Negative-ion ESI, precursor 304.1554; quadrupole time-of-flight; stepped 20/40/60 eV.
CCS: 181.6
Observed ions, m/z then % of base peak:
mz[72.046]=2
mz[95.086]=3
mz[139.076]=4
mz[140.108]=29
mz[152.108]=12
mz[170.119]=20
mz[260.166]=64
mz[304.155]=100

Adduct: [M-H]-
Formula: C17H23NO4
Smiles: CN(Cc1ccc(C(=O)O)cc1)C(=O)CCC1CCCCO1
